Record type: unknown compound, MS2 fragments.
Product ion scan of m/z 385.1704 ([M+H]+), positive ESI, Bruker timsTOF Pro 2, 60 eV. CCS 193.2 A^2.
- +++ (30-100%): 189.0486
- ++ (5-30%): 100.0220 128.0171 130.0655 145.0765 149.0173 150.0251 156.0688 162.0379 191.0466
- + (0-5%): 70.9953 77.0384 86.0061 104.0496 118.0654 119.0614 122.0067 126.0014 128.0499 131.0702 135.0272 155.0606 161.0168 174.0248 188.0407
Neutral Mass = 384.1620
Formula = C20H24N4O2S
Rdbe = 11
Smiles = C1CN(Cc2csc(N(C(C)=O)c3ccccc3)n2)CCN1C(=O)C1CC1
